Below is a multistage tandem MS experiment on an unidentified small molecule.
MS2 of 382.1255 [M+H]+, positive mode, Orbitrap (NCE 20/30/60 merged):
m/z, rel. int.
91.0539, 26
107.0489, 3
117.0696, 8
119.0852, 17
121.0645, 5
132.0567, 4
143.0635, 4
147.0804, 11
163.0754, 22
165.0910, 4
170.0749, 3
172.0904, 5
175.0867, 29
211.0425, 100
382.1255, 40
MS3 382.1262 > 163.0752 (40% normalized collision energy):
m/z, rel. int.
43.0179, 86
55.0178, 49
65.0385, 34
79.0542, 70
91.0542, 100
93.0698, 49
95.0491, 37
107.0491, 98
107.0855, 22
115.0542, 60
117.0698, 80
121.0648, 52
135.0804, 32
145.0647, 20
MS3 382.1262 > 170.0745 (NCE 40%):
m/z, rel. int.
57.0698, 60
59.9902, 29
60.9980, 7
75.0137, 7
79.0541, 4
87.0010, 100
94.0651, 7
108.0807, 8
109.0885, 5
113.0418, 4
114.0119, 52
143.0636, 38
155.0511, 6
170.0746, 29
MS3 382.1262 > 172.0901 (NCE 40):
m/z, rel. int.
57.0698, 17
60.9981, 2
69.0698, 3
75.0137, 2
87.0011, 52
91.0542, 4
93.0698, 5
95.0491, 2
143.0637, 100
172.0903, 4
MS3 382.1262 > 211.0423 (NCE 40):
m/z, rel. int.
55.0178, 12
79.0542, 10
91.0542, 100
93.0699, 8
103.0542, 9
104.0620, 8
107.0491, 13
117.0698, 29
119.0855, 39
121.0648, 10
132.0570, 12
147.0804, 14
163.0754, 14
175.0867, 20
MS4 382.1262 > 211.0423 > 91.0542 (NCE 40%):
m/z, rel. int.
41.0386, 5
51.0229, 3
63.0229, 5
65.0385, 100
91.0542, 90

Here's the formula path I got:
C17H24N3O3S2+ -(C10H12O3S)-> C7H12N3S+
C17H24N3O3S2+ -(C10H10O3S)-> C7H14N3S+
C17H24N3O3S2+ -(C7H13N3S)-> C10H11O3S+ -(C3H4O3S)-> C7H7+
- Elemental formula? C17H23N3O3S2
- Structure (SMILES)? CC1(C)Cc2cc(S(=O)(=O)NCc3nnc(C(C)(C)C)s3)ccc2O1
